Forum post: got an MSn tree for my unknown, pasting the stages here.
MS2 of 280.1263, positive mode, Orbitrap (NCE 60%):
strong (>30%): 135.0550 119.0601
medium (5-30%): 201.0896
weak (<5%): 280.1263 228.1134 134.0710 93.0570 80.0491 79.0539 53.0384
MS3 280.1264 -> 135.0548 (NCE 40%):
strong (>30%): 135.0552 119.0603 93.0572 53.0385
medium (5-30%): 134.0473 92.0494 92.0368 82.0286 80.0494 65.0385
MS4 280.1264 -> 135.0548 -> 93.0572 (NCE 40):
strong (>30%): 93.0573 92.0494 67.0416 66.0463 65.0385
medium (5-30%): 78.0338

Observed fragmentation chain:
C14H16F2N3O+ -(C7H9F2N)-> C7H7N2O+ -(CNO)-> C6H7N+
{"adduct": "[M+H]+", "formula": "C14H15F2N3O", "smiles": "Cc1cncc(-c2noc(C3(C(F)F)CCCC3)n2)c1"}
